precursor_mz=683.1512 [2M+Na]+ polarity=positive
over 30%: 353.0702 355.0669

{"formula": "C14H19ClN2O3S", "instrument": "Bruker timsTOF Pro 2", "collision_energy": "40 eV", "ccs": "245.0"}
